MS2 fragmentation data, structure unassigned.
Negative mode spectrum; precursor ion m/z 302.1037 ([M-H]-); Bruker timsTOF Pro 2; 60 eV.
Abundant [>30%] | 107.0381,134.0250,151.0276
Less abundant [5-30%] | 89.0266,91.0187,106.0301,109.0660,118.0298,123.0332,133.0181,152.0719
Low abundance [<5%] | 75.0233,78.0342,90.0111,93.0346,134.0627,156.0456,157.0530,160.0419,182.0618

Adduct [M-H]- -> M = 302.1037 + 1.0073 = 303.1110 Da
Formula: C16H17NO5, +1.0 ppm, RDBE 9 (one of 38 candidates at 10 ppm).
Annotated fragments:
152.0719 C8H10NO2-, loss of C8H6O3
151.0276 C7H5NO3-, loss of C9H11O2
134.0250 C7H4NO2-, loss of C9H12O3
133.0181 C7H3NO2-, loss of C9H13O3
107.0381 C6H5NO-, loss of C10H11O4
Which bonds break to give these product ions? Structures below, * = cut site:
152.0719 *NC(=O)c1ccoc1CCC
151.0276 *Nc1ccc(C(=O)O)cc1O*
134.0250 *Nc1ccc(C(=O)O)cc1*
133.0181 *Nc1ccc(C(=O)O)cc1*
It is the C16H17NO5 compound drawn as OC(=O)c1ccc(NC(=O)c2ccoc2CCC)c(OC)c1.
